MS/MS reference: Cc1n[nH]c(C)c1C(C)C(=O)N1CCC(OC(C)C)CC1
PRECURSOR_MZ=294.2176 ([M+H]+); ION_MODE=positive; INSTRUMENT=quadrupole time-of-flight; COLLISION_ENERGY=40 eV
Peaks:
84.081 6
123.092 100
151.087 5
CCS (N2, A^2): 181.2
